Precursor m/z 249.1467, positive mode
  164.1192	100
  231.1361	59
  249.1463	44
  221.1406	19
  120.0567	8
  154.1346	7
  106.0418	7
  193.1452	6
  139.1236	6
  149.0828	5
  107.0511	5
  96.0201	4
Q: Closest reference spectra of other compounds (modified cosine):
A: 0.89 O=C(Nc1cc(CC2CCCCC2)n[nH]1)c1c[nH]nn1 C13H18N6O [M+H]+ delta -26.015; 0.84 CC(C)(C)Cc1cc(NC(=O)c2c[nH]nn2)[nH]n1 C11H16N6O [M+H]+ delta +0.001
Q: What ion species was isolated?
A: [M+H]+
Q: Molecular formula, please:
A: C11H16N6O
Q: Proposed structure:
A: N(C(=O)c1c[nH]nn1)c1cc(CCC(C)C)n[nH]1
Q: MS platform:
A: Bruker timsTOF Pro 2
Q: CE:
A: stepped 20/40/60 eV
Q: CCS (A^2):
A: 164.4
